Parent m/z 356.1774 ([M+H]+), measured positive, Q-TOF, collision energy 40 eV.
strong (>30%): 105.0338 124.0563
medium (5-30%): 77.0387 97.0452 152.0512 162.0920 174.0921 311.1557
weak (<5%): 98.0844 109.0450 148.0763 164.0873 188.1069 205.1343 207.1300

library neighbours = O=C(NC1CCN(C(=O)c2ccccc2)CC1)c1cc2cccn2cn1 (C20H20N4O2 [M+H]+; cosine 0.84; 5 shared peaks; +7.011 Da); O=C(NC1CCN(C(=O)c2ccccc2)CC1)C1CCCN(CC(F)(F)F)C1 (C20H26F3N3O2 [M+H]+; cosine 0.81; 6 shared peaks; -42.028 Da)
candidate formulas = C20H22FN3O2 (+1.5 ppm), C16H28ClF2NO3 (-6.9 ppm), C25H22FN (-9.9 ppm); 49 CHNOPSFCl formulas within 10 ppm
formula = C20H22FN3O2
precursor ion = C20H23FN3O2+
fragments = 152.0512 C8H7FNO+, 124.0563 C7H7FN+, 105.0338 C7H5O+, 97.0452 C6H6F+, 77.0387 C6H5+
diagnostic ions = 109.0450 = fluorobenzyl, 105.0338 = benzoyl, 77.0387 = phenyl
smiles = NC(=O)C(c1ccc(F)cc1)N1CCCN(C(=O)c2ccccc2)CC1
